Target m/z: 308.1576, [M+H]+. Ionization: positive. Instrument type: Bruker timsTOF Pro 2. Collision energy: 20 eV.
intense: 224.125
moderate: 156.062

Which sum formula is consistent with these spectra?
C16H19F2N3O
Determine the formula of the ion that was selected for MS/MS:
C16H20F2N3O+
Assign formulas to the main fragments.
224.125 C13H16F2N+; 156.062 C8H8F2N+
Inferred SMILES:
Cc1nnc(CN(Cc2cc(F)ccc2F)C2CCCC2)o1
Proposed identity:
N-[(2,5-difluorophenyl)methyl]-N-[(5-methyl-1,3,4-oxadiazol-2-yl)methyl]cyclopentanamine
